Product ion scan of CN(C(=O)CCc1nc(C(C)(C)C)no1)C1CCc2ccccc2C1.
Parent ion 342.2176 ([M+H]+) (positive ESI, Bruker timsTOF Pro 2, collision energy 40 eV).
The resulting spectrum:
# Large (> 30 %)
131.0862
# Medium (5–30 %)
91.0552, 114.0559, 129.0710
# Small (≤ 5 %)
116.0631
CCS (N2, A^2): 191.9
